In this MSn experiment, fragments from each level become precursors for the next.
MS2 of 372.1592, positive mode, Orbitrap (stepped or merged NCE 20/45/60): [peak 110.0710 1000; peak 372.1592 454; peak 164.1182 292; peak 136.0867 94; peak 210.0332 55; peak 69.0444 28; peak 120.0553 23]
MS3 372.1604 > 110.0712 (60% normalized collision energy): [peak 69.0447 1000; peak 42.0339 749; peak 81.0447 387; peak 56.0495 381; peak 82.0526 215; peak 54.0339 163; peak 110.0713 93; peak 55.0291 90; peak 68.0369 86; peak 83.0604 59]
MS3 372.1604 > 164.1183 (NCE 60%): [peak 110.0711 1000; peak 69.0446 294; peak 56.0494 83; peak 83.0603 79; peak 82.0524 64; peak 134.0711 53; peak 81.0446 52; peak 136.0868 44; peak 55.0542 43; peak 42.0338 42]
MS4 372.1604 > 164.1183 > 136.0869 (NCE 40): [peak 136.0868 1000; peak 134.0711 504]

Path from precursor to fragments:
C17H22N7OS+ -(C12H14N4OS)-> C5H8N3+
C17H22N7OS+ -(C8H8N4OS)-> C9H14N3+ -(C2H4)-> C7H10N3+
1. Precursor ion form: [M+H]+
2. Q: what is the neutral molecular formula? C17H21N7OS
3. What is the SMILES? Cn1cc(-c2nc(C(=O)NC3CCN(c4nccn4C)CC3)cs2)cn1
